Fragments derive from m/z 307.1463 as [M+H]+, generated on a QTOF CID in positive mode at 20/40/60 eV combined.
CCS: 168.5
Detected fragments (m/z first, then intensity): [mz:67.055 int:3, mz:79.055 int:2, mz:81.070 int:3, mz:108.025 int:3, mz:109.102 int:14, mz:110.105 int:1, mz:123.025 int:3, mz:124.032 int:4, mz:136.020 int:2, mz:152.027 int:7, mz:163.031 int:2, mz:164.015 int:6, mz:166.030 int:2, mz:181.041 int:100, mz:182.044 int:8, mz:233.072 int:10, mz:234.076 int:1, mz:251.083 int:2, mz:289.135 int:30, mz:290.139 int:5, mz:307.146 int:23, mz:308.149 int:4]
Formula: C16H19FN2O3. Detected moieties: phenol; benzene ring; aryl fluoride. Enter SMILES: n1(C2CC(C)(C)OC2(C)C)ncc2c(O)ccc(F)c2c1=O. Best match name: 8-fluoro-5-hydroxy-2-(2,2,5,5-tetramethyloxolan-3-yl)-1,2-dihydrophthalazin-1-one.
